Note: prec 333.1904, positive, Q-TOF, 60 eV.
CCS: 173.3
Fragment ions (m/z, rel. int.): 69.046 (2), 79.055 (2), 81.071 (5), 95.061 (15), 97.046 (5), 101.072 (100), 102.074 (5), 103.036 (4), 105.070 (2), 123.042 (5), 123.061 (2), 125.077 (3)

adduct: [M+H]+
neutral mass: 332.1824
precursor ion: C15H24F3N4O+
fragments: 123.042 C5H6F3+, 103.036 C5H5F2+, 101.072 C4H9N2O+, 95.061 C5H7N2+, 81.071 C6H9+
formula: C15H23F3N4O
rdbe: 5
groups: urea; pyrazole; trifluoromethyl
smiles: CN(CCn1cccn1)C(=O)NC1CCCCC1CC(F)(F)F
